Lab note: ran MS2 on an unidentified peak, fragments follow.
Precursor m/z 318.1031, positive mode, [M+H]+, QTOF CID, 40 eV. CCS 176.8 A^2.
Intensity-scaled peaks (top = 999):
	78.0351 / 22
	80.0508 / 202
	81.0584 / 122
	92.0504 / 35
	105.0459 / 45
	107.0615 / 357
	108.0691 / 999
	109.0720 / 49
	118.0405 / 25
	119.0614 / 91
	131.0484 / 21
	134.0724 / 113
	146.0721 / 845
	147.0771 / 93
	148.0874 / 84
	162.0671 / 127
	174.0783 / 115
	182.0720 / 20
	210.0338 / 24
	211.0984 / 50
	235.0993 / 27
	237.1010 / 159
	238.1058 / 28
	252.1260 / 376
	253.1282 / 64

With [M+H]+ as the ion type, we get M = 318.1031 - 1.0073 = 317.0958.
Within 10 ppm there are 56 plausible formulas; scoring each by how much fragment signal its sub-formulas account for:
C11H16FN5O3S +0.1 ppm, 100%
C8H17F2N5O4S -3.5 ppm, 97%
C14H15N5O2S +3.7 ppm, 98%
C13H17ClFN3O3 +5.0 ppm, 97%
Tied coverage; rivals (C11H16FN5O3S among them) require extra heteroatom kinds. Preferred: C14H15N5O2S, +3.7 ppm, RDBE 10.
Peak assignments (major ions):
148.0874 C8H10N3+, loss of C6H6N2O2S
146.0721 C8H8N3+, loss of C6H8N2O2S
134.0724 C7H8N3+, loss of C7H8N2O2S
108.0691 C6H8N2+, loss of C8H8N3O2S
107.0615 C6H7N2+, loss of C8H9N3O2S
105.0459 C6H5N2+, loss of C8H11N3O2S
92.0504 C6H6N+, loss of C8H10N4O2S
80.0508 C5H6N+, loss of C9H10N4O2S
Cleavage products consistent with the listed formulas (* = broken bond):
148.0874 *c1cnc2c(c1)c(C)nn2C
146.0721 *c1cnc2c(c1)c(C)nn2C
108.0691 *Nc1ccc(C)cn1
107.0615 *Nc1ccc(C)cn1
Result: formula C14H15N5O2S, SMILES Cc1ccc(NS(=O)(=O)c2cnc3c(c2)c(C)nn3C)nc1
